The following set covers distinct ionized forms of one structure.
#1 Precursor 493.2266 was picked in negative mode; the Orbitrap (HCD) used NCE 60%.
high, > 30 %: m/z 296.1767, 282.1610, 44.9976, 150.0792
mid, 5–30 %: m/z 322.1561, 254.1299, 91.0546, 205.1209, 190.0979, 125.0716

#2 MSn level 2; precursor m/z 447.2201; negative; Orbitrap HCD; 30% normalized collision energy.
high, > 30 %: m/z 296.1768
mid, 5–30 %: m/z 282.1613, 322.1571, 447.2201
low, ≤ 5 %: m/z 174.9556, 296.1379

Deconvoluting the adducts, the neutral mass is 448.2284 from 493.2266 as [M+HCOO]-, 448.2274 from 447.2201 as [M-H]-.
1. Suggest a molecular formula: C26H29FN4O2
2. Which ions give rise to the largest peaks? from the [M+HCOO]- precursor, 322.1561 C19H20N3O2-; 296.1767 C18H22N3O-; 282.1610 C17H20N3O-; 254.1299 C15H16N3O-; 150.0792 C8H10N2O-
3. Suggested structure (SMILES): CC(C)c1nc2c(c(=O)n1CC(=O)NCc1ccc(F)cc1)CCN(Cc1ccccc1)C2
